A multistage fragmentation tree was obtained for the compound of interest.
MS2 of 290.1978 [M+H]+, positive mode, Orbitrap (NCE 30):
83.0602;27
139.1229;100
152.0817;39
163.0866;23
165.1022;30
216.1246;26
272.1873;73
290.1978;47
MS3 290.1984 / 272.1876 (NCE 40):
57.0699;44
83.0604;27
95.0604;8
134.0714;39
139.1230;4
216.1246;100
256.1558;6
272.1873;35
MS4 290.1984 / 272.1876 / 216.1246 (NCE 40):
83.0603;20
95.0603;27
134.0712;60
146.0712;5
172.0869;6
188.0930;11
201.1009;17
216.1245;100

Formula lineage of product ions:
C15H24N5O+, minus H2O gives C15H22N5+, minus C4H8 gives C11H14N5+
Q: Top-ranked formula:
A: C15H23N5O
Q: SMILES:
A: CCc1[nH]nc(NC(=O)c2cc(C(C)(C)C)nn2C)c1C
